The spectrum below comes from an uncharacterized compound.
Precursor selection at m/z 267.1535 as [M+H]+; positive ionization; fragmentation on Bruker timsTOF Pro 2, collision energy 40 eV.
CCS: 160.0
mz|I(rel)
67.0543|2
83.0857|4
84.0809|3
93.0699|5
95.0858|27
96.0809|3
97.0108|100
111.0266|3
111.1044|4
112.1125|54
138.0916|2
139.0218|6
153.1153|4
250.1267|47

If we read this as [M+H]+, the neutral should be 267.1535 - 1.0073 = 266.1462 Da.
My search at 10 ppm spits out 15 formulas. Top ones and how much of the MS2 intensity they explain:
C9H17F3N6 -1.7 ppm, 38%
C14H22N2OS +3.5 ppm, 100%
C11H20F2N2O3 +7.6 ppm, 38%
C7H19FN8S +9.3 ppm, 77%
Formula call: C14H22N2OS | +3.5 ppm | RDBE 5
Product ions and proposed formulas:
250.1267 C14H20NOS+, loss of ammonia (H3N)
139.0218 C7H7OS+, loss of C7H16N2
112.1125 C7H14N+, loss of C7H9NOS
97.0108 C5H5S+, loss of C9H18N2O
95.0858 C7H11+, loss of C7H12N2OS
93.0699 C7H9+, loss of C7H14N2OS
83.0857 C6H11+, loss of C8H12N2OS
Answer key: 1-[2-(aminomethyl)-3-methylpiperidin-1-yl]-3-(thiophen-2-yl)propan-1-one (C14H22N2OS); SMILES CC1CCCN(C(=O)CCc2cccs2)C1CN
